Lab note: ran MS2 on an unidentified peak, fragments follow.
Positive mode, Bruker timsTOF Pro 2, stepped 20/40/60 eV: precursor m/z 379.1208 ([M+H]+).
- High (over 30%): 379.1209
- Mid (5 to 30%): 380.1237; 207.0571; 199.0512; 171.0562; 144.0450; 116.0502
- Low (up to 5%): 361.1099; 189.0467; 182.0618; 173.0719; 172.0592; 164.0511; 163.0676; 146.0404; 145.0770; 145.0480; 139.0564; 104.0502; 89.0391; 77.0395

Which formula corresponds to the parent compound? C20H15FN4O3
Assigned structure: n1cc(C(=O)Nc2ccc3c(c2F)CCNC3=O)ncc1Oc1ccccc1
